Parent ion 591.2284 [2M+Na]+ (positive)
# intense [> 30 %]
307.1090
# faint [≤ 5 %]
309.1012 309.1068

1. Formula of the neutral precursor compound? C13H20N2O3S
2. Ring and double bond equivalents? 5
3. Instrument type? Bruker timsTOF Pro 2
4. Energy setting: 20/40/60 eV combined
5. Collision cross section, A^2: 232.3
